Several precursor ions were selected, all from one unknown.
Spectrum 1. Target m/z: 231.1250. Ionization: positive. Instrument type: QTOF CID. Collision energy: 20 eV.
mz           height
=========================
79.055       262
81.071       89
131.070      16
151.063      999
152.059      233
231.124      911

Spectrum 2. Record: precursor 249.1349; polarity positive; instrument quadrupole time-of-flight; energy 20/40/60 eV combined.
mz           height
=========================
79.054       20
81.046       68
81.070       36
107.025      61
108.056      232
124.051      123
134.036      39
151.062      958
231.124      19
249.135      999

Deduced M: 248.1283 from 231.1250 as [M+H-H2O]+, 248.1276 from 249.1349 as [M+H]+.
Formula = C12H16N4O2
Fragments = from the [M+H-H2O]+ precursor, 151.063 C6H7N4O+, 81.071 C6H9+, 79.055 C6H7+
Smiles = Cn1ncc2c(=O)n(CC3(O)CCCC3)cnc21
Name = 5-[(1-hydroxycyclopentyl)methyl]-1-methyl-1H,4H,5H-pyrazolo[3,4-d]pyrimidin-4-one
